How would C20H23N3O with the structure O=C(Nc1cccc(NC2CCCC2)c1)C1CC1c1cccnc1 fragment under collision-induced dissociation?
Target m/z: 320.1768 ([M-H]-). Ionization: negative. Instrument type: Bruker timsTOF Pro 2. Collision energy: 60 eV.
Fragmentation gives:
big peaks (>30%) | 106.054 [C6H6N2-],116.051 [C8H6N-],118.066 [C8H8N-]
mid-size peaks (5-30%) | 144.048 [C9H6NO-],159.055,160.075
small peaks (<5%) | 92.050 [C6H6N-]
